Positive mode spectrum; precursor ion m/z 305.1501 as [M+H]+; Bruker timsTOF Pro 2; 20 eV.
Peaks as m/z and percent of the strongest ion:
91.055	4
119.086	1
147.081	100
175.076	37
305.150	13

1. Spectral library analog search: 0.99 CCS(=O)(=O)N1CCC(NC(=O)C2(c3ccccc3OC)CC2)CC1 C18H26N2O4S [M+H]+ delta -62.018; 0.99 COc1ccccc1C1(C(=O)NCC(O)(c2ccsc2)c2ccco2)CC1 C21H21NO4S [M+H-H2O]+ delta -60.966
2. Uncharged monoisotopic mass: 304.1423
3. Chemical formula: C16H20N2O4
4. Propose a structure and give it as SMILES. COc1cccc(C2(C(=O)N3CCOC(C(N)=O)C3)CC2)c1
